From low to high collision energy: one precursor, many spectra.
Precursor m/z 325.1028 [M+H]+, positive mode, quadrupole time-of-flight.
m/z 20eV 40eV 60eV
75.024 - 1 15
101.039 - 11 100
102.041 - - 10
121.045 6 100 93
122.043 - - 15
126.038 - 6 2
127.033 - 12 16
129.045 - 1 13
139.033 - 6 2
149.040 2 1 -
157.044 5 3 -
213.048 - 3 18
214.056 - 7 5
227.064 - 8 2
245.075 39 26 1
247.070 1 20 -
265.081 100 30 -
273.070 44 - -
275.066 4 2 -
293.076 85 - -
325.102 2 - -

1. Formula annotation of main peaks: 293.076 C14H14FN2O2S+; 265.081 C13H14FN2OS+; 247.070 C13H12FN2S+; 245.075 C13H13N2OS+; 213.048 C12H9N2S+; 127.033 C5H7N2S+; 121.045 C8H6F+
2. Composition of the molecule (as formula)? C15H17FN2O3S
3. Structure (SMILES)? c1cccc(C(C)(OC)C(=O)Nc2nc(CCO)cs2)c1F
